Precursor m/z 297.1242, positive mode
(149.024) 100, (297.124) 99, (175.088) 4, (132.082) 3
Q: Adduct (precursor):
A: [M+H]+
Q: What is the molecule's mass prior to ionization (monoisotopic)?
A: 296.1161
Q: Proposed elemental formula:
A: C17H16N2O3
Q: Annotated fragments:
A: 175.088 C10H11N2O+, 149.024 C8H5O3+
Q: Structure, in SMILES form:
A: O=C(c1ccc2c(c1)OCO2)N1CCCC1c1ccccn1
Q: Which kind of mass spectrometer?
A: Bruker timsTOF Pro 2
Q: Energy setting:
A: 20 eV
Q: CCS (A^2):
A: 167.8
